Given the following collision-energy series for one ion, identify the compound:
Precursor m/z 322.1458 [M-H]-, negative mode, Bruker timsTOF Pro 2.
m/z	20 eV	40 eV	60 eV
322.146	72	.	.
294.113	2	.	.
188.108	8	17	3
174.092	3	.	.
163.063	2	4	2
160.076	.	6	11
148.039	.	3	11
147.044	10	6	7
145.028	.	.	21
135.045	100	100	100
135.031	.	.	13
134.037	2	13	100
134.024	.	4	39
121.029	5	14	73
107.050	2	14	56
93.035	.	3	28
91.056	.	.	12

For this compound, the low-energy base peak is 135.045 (C8H7O2-) and the high-energy base peak is 134.037 (C8H6O2-).
1. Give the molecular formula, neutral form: C20H21NO3
2. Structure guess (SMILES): O=C(N1CCOc2ccc(O)cc2C1)C1(c2ccccc2)CCC1
